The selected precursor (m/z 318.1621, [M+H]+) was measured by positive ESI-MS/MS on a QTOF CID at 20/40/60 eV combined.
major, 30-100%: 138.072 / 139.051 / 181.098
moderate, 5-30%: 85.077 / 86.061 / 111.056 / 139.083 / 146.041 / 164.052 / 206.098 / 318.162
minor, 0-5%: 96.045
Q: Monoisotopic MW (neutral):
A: 317.1540
Q: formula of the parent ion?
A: C17H21FN3O2+
Q: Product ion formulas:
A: 181.098 C9H13N2O2+; 139.051 C6H7N2O2+; 138.072 C8H9FN+
Q: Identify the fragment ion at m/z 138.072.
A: C8H9FN+
Q: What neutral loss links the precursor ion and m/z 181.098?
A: C8H8FN
Q: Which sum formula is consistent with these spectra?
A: C17H20FN3O2
Q: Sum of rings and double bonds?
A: 9
Q: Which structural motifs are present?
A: amide, benzene ring, aryl fluoride
Q: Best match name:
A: 1-(6-fluoro-2,3-dihydro-1H-indol-1-yl)-4-(3-propyl-1,2,4-oxadiazol-5-yl)butan-1-one
Q: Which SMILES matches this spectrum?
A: CCCc1noc(CCCC(=O)N2CCc3ccc(F)cc32)n1
